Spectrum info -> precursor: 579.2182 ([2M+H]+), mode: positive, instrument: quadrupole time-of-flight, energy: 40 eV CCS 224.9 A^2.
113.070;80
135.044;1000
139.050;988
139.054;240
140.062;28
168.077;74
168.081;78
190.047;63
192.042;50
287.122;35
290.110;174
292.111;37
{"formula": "C14H15N3O4", "fragments": "168.077 C7H10N3O2+; 139.050 C6H7N2O2+; 135.044 C8H7O2+; 113.070 C5H9N2O+", "groups": "urea, benzene ring", "smiles": "Cc1cc(CNC(=O)NCc2ccc3c(c2)OCO3)on1"}
